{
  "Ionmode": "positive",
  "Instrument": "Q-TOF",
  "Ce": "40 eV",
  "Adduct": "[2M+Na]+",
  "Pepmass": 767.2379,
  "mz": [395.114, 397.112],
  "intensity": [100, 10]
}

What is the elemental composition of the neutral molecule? C20H21ClN2O3.
